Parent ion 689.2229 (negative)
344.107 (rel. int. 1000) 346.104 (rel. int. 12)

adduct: [2M-H]-
neutral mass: 345.1147
formula: C17H19N3O3S
fragments: 344.107 C17H18N3O3S-
rdbe: 10
instrument: Bruker timsTOF Pro 2
collision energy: 20 eV
ccs: 254.3
